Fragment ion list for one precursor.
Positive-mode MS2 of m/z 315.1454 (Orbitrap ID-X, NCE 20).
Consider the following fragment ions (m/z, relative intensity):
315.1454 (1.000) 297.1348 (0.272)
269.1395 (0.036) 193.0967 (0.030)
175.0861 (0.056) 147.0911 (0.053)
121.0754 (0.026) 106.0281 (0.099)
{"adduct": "[M+H]+", "neutral_mass": "314.1379", "precursor_ion": "C16H19N4O3+", "neutral_losses": "H2O (water) to 297.1348; CH2O2 (formic acid (or H2O + CO)) to 269.1395", "formula": "C16H18N4O3", "groups": "carboxylic acid, amide, pyridine, piperidine, pyrazole", "smiles": "Cn1cc(C2CC(C(=O)O)CN(C(=O)c3ccncc3)C2)cn1"}
